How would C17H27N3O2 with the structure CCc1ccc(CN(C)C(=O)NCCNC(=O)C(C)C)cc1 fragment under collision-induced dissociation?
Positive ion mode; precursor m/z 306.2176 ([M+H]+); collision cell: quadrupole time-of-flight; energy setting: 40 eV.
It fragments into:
(119.086; 100) [C9H11+]; (117.070; 8) [C9H9+]; (114.091; 3) [C6H12NO+]; (104.062; 4) [C8H8+]; (103.054; 3) [C8H7+]; (91.054; 20) [C7H7+]; (87.055; 9) [C3H7N2O+]
Collision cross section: 180.7
